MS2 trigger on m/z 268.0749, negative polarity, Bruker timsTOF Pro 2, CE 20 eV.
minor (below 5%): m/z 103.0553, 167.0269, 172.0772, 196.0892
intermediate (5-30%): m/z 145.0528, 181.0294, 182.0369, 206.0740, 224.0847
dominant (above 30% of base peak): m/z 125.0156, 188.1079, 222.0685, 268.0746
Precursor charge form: [M-H]-. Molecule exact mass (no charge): 269.0819. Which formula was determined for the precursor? C13H15ClNO3-. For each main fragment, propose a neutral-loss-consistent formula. 224.0847 C12H15ClNO-; 222.0685 C12H13ClNO-; 206.0740 C12H13ClN-; 196.0892 C11H15ClN-; 188.1079 C12H14NO-; 182.0369 C9H9ClNO-; 145.0528 C9H7NO-; 125.0156 C7H6Cl-. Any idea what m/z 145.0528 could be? C9H7NO-. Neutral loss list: CO2 (carbon dioxide) to 224.0847; CH2O2 (formic acid (or H2O + CO)) to 222.0685. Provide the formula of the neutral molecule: C13H16ClNO3. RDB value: 6. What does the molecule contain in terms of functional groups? carboxylic acid, amide, benzene ring, aryl chloride. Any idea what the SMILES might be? CCCN(CC(=O)O)C(=O)c1ccc(Cl)c(C)c1.
